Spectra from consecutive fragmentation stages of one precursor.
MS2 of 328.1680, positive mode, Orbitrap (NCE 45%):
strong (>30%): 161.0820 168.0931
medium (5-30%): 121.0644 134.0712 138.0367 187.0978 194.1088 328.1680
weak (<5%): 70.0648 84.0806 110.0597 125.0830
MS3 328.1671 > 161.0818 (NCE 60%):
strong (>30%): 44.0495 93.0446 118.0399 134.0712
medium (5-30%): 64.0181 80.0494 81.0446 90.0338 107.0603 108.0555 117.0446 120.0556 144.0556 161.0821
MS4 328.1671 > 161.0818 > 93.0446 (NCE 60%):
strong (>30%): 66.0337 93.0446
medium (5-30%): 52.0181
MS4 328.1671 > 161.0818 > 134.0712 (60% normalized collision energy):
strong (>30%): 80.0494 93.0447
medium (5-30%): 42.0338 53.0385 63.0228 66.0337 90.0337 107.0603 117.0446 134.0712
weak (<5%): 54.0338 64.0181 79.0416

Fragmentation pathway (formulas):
C16H19FN7+ -(C8H10FN3)-> C8H9N4+ -(C3H4N2)-> C5H5N2+
C16H19FN7+ -(C8H10FN3)-> C8H9N4+ -(CHN)-> C7H8N3+
{"adduct": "[M+H]+", "formula": "C16H18FN7", "smiles": "CCc1ncnc(N2CCN(c3ncnc4cc[nH]c34)CC2)c1F"}
